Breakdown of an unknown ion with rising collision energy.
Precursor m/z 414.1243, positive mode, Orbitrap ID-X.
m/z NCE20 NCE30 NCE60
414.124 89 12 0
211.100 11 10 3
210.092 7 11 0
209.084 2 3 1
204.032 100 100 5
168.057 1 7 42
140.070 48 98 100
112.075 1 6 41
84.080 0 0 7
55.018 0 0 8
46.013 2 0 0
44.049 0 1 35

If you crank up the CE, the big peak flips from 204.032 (C7H10NO4S+) to 140.070 (C7H10NO2+).
1. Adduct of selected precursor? [M+H]+
2. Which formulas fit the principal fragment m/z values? 211.100 C11H16ClN2+; 204.032 C7H10NO4S+; 168.057 C9H11ClN+; 140.070 C7H10NO2+; 112.075 C6H10NO+; 44.049 C2H6N+
3. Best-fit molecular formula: C18H24ClN3O4S
4. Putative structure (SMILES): Cc1ccc(Cl)cc1N1CCN(S(=O)(=O)CCN2C(=O)CCCC2=O)CC1
